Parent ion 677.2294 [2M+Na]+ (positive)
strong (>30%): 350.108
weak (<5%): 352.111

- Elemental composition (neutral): C15H16F3N3O2
- Instrument: Bruker timsTOF Pro 2
- CE: 20 eV
- Collision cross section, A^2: 279.5
